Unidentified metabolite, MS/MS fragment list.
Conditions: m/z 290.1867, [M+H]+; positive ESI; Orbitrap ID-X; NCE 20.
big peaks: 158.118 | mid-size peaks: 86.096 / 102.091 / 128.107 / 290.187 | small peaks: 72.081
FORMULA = C16H23N3O2
SMILES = CC1COCC(CO)(CNCc2ccc(C#N)cc2)N1C
